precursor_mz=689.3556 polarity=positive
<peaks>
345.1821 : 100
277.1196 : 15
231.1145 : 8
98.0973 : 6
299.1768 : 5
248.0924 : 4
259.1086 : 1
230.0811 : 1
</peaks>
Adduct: [2M+H]+. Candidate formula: C19H24N2O4. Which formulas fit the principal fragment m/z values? 345.1821 C19H25N2O4+, 299.1768 C18H23N2O2+, 277.1196 C14H17N2O4+, 248.0924 C13H14NO4+, 231.1145 C13H15N2O2+, 98.0973 C6H12N+. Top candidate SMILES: O=C(NC(Cc1ccccc1)C(=O)O)C1CC(=O)N(C2CCCC2)C1. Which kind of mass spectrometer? Bruker timsTOF Pro 2. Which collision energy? 40 eV. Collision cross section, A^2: 250.5.
